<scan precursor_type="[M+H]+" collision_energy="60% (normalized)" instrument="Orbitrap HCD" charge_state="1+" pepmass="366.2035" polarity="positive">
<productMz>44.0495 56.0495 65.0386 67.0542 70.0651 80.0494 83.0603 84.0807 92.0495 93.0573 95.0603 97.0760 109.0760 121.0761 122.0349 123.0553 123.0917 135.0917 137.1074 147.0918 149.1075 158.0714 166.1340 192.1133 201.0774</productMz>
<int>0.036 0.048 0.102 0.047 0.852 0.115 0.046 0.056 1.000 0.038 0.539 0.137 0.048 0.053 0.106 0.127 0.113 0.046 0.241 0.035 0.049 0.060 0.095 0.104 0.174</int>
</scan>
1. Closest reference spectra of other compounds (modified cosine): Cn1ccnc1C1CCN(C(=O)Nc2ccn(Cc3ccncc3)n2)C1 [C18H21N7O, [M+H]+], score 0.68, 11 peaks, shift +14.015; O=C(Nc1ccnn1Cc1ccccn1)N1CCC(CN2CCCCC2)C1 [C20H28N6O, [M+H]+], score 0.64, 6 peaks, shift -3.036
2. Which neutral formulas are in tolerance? C19H23N7O (-0.5 ppm), C24H25F2N (+2.0 ppm), C17H33FNO2PS (+2.4 ppm), C16H24FN7O2 (-3.6 ppm); 20 CHNOPSFCl formulas within 5 ppm
3. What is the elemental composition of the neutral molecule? C19H23N7O
4. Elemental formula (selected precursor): C19H24N7O+
5. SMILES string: Cn1nccc1C1CCCN(C(=O)Nc2ccn(Cc3ccncc3)n2)C1
